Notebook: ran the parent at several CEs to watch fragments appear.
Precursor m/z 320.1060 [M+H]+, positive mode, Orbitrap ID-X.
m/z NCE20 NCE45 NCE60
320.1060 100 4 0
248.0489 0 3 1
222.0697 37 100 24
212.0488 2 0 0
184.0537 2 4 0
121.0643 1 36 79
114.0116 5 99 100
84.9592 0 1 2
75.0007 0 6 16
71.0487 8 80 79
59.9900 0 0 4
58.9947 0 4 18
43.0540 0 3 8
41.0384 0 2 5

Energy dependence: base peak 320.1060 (C15H18N3O3S+) at low CE -> 114.0116 (C3H4N3S+) at high CE.
FORMULA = C15H17N3O3S
SMILES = COc1ccc(Cc2nnc(NC(=O)C3CCCO3)s2)cc1
